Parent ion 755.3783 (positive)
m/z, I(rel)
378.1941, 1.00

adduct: [2M+H]+
formula: C21H23N5O2
instrument: Bruker timsTOF Pro 2
collision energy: 20 eV
ccs: 257.0
